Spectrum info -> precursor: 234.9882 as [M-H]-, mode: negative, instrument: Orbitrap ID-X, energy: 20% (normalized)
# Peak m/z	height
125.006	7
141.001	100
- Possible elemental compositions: C8H6F2O4S (0.0 ppm), C10H4O7 (-1.0 ppm), C4H11ClFN2O2PS (+1.4 ppm); 14 CHNOPSFCl formulas within 5 ppm
- State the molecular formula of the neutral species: C8H6F2O4S
- Which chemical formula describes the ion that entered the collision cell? C8H5F2O4S-
- Best-matching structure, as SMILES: c1ccc(S(=O)(=O)C(F)F)c(C(=O)O)c1
